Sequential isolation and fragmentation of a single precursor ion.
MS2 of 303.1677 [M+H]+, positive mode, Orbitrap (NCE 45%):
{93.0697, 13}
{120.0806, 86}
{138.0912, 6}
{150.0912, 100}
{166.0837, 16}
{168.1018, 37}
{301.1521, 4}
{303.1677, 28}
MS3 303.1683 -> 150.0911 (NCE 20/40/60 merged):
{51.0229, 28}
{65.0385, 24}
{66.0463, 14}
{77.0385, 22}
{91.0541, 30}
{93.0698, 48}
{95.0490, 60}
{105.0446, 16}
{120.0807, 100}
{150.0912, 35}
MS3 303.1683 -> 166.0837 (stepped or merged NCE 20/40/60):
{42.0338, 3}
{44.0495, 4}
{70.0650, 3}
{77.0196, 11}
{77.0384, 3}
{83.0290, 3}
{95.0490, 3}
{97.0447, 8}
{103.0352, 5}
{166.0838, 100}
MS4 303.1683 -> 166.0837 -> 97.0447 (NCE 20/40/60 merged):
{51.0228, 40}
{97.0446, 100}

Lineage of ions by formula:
C15H22F3N2O+ -(C6H10F3N)-> C9H12NO+
C15H22F3N2O+ -(C8H11NO)-> C7H11F3N+ -(CH5F2N)-> C6H6F+
- Which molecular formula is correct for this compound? C15H21F3N2O
- Give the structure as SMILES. COc1c(C)cnc(CN2CCC(C(F)(F)F)CC2)c1C
